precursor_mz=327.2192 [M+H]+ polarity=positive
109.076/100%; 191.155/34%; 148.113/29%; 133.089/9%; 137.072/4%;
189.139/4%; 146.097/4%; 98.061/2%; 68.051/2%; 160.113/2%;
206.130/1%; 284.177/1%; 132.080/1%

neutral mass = 326.2107
formula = C19H26N4O
smiles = C(=O)(Cc1c(C)n[nH]c1C)N1CCN(c2cccc(C)c2C)CC1
instrument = Bruker timsTOF Pro 2
collision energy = 40 eV
ccs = 195.7
